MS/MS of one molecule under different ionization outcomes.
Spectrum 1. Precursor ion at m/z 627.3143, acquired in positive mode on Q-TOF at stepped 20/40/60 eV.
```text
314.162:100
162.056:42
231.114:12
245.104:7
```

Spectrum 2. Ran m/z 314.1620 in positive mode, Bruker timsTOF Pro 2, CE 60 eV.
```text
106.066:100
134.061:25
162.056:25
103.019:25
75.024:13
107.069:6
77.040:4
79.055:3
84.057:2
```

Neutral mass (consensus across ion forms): 313.1535 from 627.3143 as [2M+H]+; 313.1547 from 314.1620 as [M+H]+
Question: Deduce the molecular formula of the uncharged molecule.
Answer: C16H19N5O2
Question: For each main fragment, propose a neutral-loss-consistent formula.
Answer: from the [2M+H]+ precursor, 314.162 C16H20N5O2+; 231.114 C13H15N2O2+; 162.056 C9H8NO2+
Question: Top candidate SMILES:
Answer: C(=O)(c1cccc(C(=O)NC)c1)N1CCCC1c1nncn1C
